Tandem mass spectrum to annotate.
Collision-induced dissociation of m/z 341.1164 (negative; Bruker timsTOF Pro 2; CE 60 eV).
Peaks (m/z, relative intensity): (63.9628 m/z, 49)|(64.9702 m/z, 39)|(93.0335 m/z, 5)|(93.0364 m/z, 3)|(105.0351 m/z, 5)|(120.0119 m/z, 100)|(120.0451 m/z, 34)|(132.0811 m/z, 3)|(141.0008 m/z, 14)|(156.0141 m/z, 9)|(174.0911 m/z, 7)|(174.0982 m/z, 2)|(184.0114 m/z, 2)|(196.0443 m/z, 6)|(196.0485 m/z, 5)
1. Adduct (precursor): [M-H]-
2. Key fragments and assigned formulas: 141.0008 C6H5O2S-, 120.0451 C7H6NO-, 120.0119 C3H6NO2S-, 64.9702 HO2S-, 63.9628 O2S-
3. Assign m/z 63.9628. O2S-
4. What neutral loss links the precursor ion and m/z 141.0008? C9H16N2O3
5. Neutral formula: C15H22N2O5S
6. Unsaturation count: 6
7. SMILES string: C(O)C(C)(CO)CNC(=O)c1cccc(S(=O)(=O)NCC=C)c1
